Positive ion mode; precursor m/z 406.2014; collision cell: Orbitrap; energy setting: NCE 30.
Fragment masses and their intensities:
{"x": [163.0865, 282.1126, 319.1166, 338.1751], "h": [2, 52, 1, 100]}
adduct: [M+H]+
candidate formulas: C25H27NO4 (+0.3 ppm), C17H29ClFN5O3 (-0.4 ppm), C23H29F2NOS (+0.8 ppm), C20H28ClN5O2 (+2.4 ppm), C16H33ClFNO7 (+2.9 ppm); 47 CHNOPSFCl formulas within 5 ppm
formula: C25H27NO4
precursor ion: C25H28NO4+
fragments: 338.1751 C21H24NO3+, 282.1126 C17H16NO3+
rdbe: 13
smiles: CCCCOC(=O)C1=C(C)NC2=C(C(=O)CC(c3ccccc3)C2)C1c1ccco1
name: butyl 4-(furan-2-yl)-2-methyl-5-oxo-7-phenyl-1,4,5,6,7,8-hexahydroquinoline-3-carboxylate
